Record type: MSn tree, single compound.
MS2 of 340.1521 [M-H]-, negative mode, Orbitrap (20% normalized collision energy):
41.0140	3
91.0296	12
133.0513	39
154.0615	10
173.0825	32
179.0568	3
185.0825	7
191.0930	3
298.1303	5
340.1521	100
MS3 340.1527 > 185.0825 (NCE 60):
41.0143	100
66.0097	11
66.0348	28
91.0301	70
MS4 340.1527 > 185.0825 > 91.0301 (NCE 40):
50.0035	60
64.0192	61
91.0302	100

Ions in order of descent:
C16H18N7O2- -(C6H9N3O2)-> C10H9N4- -(C5H6N2)-> C5H3N2-
formula: C16H19N7O2
smiles: Cn1c(N2CCC(Nc3ncnn4cccc34)C2)cc(=O)n(C)c1=O
